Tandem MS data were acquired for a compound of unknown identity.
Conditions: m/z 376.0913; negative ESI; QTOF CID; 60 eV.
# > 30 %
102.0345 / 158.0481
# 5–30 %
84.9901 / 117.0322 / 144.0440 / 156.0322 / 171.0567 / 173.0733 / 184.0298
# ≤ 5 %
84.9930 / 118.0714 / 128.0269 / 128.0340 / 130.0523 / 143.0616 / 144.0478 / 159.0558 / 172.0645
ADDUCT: [M-H]-
NEUTRAL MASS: 377.0987
FORMULA: C18H14F3N3O3
GROUPS: amide, benzene ring, trifluoromethyl
NAME: 2-(3-methyl-4-oxo-3,4-dihydrophthalazin-1-yl)-N-[3-(trifluoromethoxy)phenyl]acetamide
SMILES: FC(F)(F)Oc1cccc(NC(=O)Cc2nn(C)c(=O)c3ccccc23)c1
